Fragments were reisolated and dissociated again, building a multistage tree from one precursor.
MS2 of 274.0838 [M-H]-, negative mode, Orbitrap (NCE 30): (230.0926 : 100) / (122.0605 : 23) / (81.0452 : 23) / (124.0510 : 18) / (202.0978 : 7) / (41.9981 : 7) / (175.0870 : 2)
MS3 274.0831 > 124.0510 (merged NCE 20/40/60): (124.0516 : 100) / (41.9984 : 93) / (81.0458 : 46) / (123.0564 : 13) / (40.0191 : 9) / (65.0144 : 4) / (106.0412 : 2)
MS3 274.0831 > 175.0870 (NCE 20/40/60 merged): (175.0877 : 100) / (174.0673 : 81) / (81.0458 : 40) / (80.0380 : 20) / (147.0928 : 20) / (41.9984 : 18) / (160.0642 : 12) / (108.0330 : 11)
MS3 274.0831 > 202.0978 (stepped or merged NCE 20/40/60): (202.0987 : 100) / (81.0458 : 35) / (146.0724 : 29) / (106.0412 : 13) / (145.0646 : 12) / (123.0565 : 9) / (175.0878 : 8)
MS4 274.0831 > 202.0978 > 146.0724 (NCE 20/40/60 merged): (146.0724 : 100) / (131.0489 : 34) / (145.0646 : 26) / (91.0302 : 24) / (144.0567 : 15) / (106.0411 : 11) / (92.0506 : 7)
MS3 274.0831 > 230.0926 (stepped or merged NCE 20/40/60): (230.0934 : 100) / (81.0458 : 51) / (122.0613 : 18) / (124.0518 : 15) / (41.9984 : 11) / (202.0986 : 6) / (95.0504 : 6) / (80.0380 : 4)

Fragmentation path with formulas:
C13H12N3O4- -(C8H6O3)-> C5H6N3O-
C13H12N3O4- -(C2O3)-> C11H12N3O- -(C3H4O)-> C8H8N3-
C13H12N3O4- -(CO2)-> C12H12N3O2-
1. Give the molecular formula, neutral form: C13H13N3O4
2. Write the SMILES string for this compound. Cc1ncc(C(=O)N2CCc3occc3C2C(=O)O)[nH]1
